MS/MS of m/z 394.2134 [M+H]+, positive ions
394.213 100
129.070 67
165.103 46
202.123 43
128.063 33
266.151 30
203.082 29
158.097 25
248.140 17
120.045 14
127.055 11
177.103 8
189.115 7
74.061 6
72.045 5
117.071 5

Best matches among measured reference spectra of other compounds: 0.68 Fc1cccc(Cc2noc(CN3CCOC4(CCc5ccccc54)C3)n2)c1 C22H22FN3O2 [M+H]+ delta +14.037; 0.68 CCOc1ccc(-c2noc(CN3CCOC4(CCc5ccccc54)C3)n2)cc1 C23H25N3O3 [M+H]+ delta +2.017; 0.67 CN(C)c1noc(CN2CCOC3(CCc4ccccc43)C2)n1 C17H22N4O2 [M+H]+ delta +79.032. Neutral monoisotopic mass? 393.2052. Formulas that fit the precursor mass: C16H27N9OS (+0.5 ppm), C23H27N3O3 (+2.2 ppm), C19H31F3NO2P (+4.3 ppm), C20H31N3O3S (-6.3 ppm); 61 CHNOPSFCl formulas within 10 ppm. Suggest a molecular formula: C23H27N3O3. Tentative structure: c1(NC(=O)CN2CCOC3(CCc4ccccc43)C2)cccc(C(=O)N(C)C)c1. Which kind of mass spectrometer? Bruker timsTOF Pro 2. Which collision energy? 20/40/60 eV combined. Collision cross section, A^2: 202.8.
